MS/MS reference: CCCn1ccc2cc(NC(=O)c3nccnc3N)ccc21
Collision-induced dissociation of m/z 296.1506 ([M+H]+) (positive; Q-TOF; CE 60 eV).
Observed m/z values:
MODERATE (5-30%) at m/z 102.0468	103.0502	116.0497	117.0574	118.0647	132.0682	143.0702.
MAJOR (>30%) at m/z 67.0292	94.0401	128.0499	129.0576	145.0763.
